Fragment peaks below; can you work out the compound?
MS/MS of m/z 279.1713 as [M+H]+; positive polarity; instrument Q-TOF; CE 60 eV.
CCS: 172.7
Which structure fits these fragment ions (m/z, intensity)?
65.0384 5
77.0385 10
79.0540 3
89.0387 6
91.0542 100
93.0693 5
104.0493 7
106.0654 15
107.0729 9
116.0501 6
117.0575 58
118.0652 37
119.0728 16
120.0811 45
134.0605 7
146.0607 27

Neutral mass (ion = [M+H]+): 279.1713 - 1.0073 = 278.1640 Da.
How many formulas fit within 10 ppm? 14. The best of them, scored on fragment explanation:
C15H22N2O3 +3.5 ppm, 99%
C13H19FN6 -5.4 ppm, 89%
C9H23N6O2P +7.2 ppm, 21%
C8H19FN8O2 +9.1 ppm, 33%
C10H20F2N6O -9.5 ppm, 26%
Alternative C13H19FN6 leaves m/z 146.0607 unexplained; C15H22N2O3 annotates it as C9H8NO+.
C15H22N2O3 accounts for the largest share of fragment intensity and is selected (+3.5 ppm, RDBE 6).
Subformula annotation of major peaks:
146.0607 C9H8NO+, loss of C6H15NO2
120.0811 C8H10N+, loss of C7H13NO3
118.0652 C8H8N+, loss of C7H15NO3
117.0575 C8H7N+, loss of C7H16NO3
91.0542 C7H7+, loss of C8H16N2O3
Candidate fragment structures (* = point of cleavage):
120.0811 *CNc1ccc(*)cc1C
118.0652 *CNc1ccc(*)cc1C
117.0575 *CNc1ccc(*)cc1C
91.0542 *c1ccc(*)c(C)c1
Identification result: methyl 2-({2-methyl-4-[(2-methylpropyl)carbamoyl]phenyl}amino)acetate (C15H22N2O3) with SMILES COC(=O)CNc1ccc(C(=O)NCC(C)C)cc1C.
